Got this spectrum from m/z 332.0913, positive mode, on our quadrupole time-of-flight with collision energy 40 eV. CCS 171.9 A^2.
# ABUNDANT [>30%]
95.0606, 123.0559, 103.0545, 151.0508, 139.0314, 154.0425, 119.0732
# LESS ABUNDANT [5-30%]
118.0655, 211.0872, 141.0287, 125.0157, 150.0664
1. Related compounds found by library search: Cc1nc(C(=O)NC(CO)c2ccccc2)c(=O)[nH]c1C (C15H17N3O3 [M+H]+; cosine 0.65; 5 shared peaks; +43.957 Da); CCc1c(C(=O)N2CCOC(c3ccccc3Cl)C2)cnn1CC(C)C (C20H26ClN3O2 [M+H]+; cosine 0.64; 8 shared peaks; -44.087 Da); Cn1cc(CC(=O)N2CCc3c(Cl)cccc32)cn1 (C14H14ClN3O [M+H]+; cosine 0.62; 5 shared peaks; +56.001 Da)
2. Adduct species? [M+H]+
3. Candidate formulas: C8H13F4N7OS (+0.5 ppm), C15H14ClN5O2 (+1.3 ppm), C8H19ClN5O5P (+8.4 ppm); 75 CHNOPSFCl formulas within 10 ppm
4. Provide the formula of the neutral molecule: C15H14ClN5O2
5. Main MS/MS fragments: 154.0425 C8H9ClN+; 139.0314 C8H8Cl+; 103.0545 C8H7+
6. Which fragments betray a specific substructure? 125.0157 = chlorobenzyl
7. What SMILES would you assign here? Cc1cn2nnc(C(=O)NCCc3ccccc3Cl)c2c(=O)[nH]1
